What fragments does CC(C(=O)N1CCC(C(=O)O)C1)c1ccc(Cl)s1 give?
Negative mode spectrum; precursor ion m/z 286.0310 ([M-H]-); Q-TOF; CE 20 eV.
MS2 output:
206.065 <999>, 114.056 <633>, 286.032 <294>, 250.055 <220>, 152.018 <54>, 109.012 <34>, 191.042 <34>, 164.019 <29>
